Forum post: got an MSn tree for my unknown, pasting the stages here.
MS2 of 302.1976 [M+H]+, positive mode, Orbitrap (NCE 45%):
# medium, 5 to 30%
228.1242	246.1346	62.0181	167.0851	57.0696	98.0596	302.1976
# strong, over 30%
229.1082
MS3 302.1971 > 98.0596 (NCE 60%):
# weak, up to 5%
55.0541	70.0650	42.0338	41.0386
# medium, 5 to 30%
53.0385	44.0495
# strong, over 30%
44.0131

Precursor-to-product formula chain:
C16H24N5O+ -(C11H16N4)-> C5H8NO+
FORMULA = C16H23N5O
SMILES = Cn1c(N2CCC(C(=O)NC(C)(C)C)C2)nc2cccnc21
